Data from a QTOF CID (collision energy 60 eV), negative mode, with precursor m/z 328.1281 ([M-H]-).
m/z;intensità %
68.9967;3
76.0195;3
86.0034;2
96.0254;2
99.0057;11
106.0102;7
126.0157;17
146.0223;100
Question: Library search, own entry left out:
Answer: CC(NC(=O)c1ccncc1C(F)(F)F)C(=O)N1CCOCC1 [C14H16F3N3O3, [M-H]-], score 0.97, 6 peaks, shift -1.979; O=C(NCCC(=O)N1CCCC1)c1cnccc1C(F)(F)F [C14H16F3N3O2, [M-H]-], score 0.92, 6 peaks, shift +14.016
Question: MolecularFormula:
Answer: C15H18F3N3O2
Question: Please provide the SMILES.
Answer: CC(C)(C)N1CC(NC(=O)c2ccncc2C(F)(F)F)CC1=O
